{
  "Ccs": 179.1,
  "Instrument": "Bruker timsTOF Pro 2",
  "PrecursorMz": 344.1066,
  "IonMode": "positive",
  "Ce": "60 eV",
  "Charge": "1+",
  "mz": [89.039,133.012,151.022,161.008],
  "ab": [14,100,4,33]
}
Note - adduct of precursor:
[M+H]+
Assigned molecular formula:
C17H17N3O3S
Identify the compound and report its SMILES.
COC1CC(c2nc(C)no2)N(C(=O)c2ccc3sccc3c2)C1
